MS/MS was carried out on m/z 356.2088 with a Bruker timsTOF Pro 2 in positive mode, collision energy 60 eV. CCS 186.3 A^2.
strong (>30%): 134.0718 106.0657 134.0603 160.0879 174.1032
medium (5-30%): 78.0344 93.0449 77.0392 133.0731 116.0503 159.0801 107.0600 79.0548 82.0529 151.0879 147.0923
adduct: [M+H]+
fragments: 134.0718 C7H8N3+, 134.0603 C8H8NO+, 106.0657 C7H8N+
formula: C19H25N5O2
smiles: CCc1cnccc1C(=O)NCC1CC(OC)CN1c1cc(C)ncn1
